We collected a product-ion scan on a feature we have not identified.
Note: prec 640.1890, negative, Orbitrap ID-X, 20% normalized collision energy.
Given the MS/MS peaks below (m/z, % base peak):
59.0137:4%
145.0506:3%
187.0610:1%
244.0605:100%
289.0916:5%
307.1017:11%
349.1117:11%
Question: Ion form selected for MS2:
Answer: [M+HCOO]-
Question: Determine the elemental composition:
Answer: C27H33NO14
Question: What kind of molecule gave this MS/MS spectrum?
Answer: Organic oxygen compounds > Organooxygen compounds > Carbohydrates and carbohydrate conjugates
Question: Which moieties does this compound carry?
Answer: ester; alcohol; methoxy; glycoside; benzene ring; pyridine; furan
Question: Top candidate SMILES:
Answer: COc1c2ccoc2nc2c(OC)c(OC3OC(C)C(O)C(OC4OC(CO)C(O)C(O)C4O)C3OC(C)=O)ccc12
Question: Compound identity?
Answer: Haplosidine
